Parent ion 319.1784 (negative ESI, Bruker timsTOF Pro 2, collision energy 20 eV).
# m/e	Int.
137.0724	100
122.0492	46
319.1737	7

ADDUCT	[M-H]-
CANDIDATE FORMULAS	C16H24N4O3 (+2.6 ppm), C14H26F2N4S (+3.3 ppm), C16H24F4N2 (-5.9 ppm), C13H28N4O3S (-7.9 ppm), C21H24N2O (-10.0 ppm); 19 CHNOPSFCl formulas within 10 ppm
FORMULA	C16H24N4O3
SMILES	COc1ncc(C)cc1NC(=O)NCC1CCN(C(C)=O)CC1
